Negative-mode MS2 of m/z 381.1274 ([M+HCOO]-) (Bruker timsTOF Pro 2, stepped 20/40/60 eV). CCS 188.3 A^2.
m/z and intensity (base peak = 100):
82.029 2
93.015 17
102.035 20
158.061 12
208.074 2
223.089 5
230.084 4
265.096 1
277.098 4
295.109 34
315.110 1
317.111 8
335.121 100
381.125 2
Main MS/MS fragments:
335.121 C17H17F2N2O3-, 295.109 C17H15N2O3-, 158.061 C10H8NO-, 102.035 C7H4N-, 93.015 C3H3F2O-
Looking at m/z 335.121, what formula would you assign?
C17H17F2N2O3-
In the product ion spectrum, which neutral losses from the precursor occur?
CH2O2 (formic acid from the adduct) to 335.121
Provide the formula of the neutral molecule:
C17H18F2N2O3
Report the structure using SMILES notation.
Cc1nc(CCC(=O)N2CC(O)(C(F)F)C2)oc1-c1ccccc1
What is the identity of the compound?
1-[3-(difluoromethyl)-3-hydroxyazetidin-1-yl]-3-(4-methyl-5-phenyl-1,3-oxazol-2-yl)propan-1-one
